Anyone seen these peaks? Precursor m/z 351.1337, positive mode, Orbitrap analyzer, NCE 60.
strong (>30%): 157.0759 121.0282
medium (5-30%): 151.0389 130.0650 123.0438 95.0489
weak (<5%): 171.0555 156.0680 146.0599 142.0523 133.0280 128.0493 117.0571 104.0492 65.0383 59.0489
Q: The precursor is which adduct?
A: [M+H]+
Q: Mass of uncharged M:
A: 350.1267
Q: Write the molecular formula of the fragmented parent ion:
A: C20H19N2O4+
Q: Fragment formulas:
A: 157.0759 C10H9N2+; 151.0389 C8H7O3+; 128.0493 C9H6N+; 123.0438 C7H7O2+; 121.0282 C7H5O2+; 95.0489 C6H7O+
Q: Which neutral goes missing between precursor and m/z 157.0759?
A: C10H10O4
Q: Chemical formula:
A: C20H18N2O4
Q: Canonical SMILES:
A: c1(-n2cc(C(=O)c3ccccc3OCC(=O)OCC)cn2)ccccc1
